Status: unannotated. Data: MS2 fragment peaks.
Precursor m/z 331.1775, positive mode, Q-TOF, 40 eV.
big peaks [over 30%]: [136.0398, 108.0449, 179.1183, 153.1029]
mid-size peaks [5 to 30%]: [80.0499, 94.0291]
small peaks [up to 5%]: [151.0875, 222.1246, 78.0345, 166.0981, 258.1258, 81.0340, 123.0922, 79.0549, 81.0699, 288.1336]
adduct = [M+H]+
formula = C17H22N4O3
smiles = CCc1nnc(C2CCCN(C(=O)c3ncoc3C3CC3)C2C)o1
